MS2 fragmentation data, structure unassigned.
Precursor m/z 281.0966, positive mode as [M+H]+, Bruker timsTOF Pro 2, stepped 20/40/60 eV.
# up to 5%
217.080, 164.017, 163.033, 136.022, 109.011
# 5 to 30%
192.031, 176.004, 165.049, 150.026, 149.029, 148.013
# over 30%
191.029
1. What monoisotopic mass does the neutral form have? 280.0882
2. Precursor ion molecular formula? C13H17N2O3S+
3. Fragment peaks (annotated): 191.029 C9H7N2OS+, 176.004 C8H4N2OS+, 165.049 C8H9N2S+, 150.026 C7H6N2S+
4. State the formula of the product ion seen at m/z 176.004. C8H4N2OS+
5. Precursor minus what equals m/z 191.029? C4H10O2
6. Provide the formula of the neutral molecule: C13H16N2O3S
7. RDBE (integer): 7
8. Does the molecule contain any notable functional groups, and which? alcohol; benzene ring; thiazole
9. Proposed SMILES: OC(C)(C)C(O)C(=O)N=c1sc2ccccc2n1C
10. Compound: 2,3-dihydroxy-3-methyl-N-(3-methyl-2,3-dihydro-1,3-benzothiazol-2-ylidene)butanamide
